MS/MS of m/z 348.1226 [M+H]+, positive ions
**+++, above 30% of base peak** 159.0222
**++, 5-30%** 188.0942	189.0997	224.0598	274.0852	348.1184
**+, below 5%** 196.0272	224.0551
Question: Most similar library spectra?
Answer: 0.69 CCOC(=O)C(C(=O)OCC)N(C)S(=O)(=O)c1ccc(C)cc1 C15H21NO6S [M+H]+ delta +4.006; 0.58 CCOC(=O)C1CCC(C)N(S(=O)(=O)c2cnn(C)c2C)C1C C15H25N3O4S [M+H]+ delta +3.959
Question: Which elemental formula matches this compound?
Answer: C13H21N3O6S
Question: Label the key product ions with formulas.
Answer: 274.0852 C10H16N3O4S+, 224.0598 C7H14NO5S+, 196.0272 C5H10NO5S+, 189.0997 C8H15NO4+, 159.0222 C5H7N2O2S+
Question: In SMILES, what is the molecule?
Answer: CCOC(=O)C(C(=O)OCC)N(C)S(=O)(=O)c1cnn(C)c1C
Question: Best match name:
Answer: 1,3-diethyl 2-(N-methyl-1,5-dimethyl-1H-pyrazole-4-sulfonamido)propanedioate
Question: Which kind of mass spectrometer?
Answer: Bruker timsTOF Pro 2
Question: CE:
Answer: 20 eV
Question: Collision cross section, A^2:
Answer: 172.1
